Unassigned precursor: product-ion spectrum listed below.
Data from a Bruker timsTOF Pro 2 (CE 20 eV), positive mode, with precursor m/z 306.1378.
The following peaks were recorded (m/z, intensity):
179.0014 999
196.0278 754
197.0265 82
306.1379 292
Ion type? [M+H]+. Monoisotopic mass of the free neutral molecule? 305.1295. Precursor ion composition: C16H21ClN3O+. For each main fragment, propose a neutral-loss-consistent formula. 196.0278 C8H7ClN3O+, 179.0014 C8H4ClN2O+. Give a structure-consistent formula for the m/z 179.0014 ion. C8H4ClN2O+. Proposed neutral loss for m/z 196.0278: C8H14. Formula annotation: C16H20ClN3O. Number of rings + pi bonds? 8. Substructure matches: amide, pyridine, pyrazole, aryl chloride. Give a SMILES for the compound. CCCC1(CNC(=O)c2cc3cc(Cl)ccn3n2)CCC1.
